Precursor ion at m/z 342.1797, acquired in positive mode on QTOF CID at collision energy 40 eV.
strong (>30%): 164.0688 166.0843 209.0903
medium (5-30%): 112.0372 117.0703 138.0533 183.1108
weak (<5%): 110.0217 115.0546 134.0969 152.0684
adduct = [M+H]+
neutral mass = 341.1715
fragments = 209.0903 C8H12F3N2O+; 183.1108 C7H14F3N2+; 166.0843 C7H11F3N+; 164.0688 C7H9F3N+; 117.0703 C9H9+
formula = C17H22F3N3O
rdbe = 7
groups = tertiary amine; urea; benzene ring; pyrrolidine; trifluoromethyl
smiles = O=C(NCC1CCN(CC(F)(F)F)C1)NC1Cc2ccccc2C1
